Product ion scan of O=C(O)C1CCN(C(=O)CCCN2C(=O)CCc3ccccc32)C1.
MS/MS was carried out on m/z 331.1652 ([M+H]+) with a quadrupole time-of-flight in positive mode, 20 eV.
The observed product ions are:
mz,intensity,formula
331.166,755,C18H23N2O4+
216.103,999,C13H14NO2+
188.108,56,C12H14NO+
184.098,250,C9H14NO3+
116.072,29,C5H10NO2+
